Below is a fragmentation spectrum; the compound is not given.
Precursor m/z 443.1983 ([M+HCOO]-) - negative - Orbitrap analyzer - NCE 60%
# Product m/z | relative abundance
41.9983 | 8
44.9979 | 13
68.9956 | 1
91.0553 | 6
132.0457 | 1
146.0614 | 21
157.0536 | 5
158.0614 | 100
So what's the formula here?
C26H26N2O2
SMILES:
C(c1ccccc1)C(Cc1ccccc1)C(=O)NC(C)c1ccc2c(c1)CC(=O)N2
